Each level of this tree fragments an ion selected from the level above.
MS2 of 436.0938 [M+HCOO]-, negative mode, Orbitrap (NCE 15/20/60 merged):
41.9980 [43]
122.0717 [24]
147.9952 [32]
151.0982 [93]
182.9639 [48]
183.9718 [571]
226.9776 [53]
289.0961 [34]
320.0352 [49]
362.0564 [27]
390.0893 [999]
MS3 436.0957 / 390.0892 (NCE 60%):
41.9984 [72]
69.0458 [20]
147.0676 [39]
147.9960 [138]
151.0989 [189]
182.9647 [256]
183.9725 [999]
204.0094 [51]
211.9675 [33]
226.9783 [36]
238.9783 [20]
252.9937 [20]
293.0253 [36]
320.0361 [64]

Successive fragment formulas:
C19H20Cl2N5O3-, minus CH2O2 gives C18H18Cl2N5O-
Composition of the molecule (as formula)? C18H19Cl2N5O. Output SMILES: c1(Cl)ccc2[nH]c(C(=O)N3CCC(c4nncn4CC)CC3)cc2c1Cl. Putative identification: 4,5-dichloro-2-[4-(4-ethyl-4H-1,2,4-triazol-3-yl)piperidine-1-carbonyl]-1H-indole.
